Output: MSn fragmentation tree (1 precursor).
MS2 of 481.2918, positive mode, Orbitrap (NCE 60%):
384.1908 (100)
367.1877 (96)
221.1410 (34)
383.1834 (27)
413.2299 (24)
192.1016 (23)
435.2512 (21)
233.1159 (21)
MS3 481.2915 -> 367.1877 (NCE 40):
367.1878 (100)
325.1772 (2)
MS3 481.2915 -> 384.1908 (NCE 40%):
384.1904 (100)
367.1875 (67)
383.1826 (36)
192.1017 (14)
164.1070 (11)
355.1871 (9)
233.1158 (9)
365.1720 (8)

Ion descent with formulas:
C26H37N6O3+ -(C7H14O)-> C19H23N6O2+
C26H37N6O3+ -(C7H13)-> C19H24N6O3+
ADDUCT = [M+H]+
FORMULA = C26H36N6O3
NAME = Mps1-IN-2
SMILES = CCOc1cc(N2CCC(O)CC2)ccc1Nc1ncc2c(n1)N(C1CCCC1)CCC(=O)N2C
